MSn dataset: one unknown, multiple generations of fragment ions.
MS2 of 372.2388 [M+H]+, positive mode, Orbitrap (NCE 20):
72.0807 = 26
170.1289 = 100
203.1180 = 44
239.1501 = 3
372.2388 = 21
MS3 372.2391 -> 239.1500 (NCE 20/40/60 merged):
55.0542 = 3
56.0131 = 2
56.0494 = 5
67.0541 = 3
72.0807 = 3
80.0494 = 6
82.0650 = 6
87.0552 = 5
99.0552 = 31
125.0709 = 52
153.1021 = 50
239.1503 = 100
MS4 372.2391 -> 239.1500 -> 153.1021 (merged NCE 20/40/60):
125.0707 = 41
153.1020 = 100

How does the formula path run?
C20H30N5O2+ -(C9H11N)-> C11H19N4O2+ -(C3H6N2O)-> C8H13N2O+
FORMULA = C20H29N5O2
SMILES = O=C(NCCN1CCc2ccccc2C1)N1CCC(N2CCNC2=O)CC1
